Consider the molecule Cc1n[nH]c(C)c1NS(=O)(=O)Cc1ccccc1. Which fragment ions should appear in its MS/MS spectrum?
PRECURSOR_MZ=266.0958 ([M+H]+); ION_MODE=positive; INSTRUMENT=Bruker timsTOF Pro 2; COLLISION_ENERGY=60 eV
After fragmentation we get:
158.040 2
110.071 8
91.055 100
70.053 17
69.045 4
65.039 5
